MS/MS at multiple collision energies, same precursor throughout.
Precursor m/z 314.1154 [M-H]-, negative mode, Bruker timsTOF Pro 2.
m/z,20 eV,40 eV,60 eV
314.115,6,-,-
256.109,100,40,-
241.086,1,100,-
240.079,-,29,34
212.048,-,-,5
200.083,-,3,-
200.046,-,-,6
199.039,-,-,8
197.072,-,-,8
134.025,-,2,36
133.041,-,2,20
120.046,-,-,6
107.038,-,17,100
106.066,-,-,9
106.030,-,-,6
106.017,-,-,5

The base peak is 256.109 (C14H14N3O2-) when the collision energy is low and 107.038 (C6H5NO-) when it is high.
{"fragments": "256.109 C14H14N3O2-, 240.079 C13H10N3O2-, 134.025 C7H4NO2-, 133.041 C7H5N2O-, 107.038 C6H5NO-", "formula": "C16H17N3O4", "smiles": "CN(C(=O)c1cnn(C2CC2)c1)c1ccc(OCC(=O)O)cc1"}
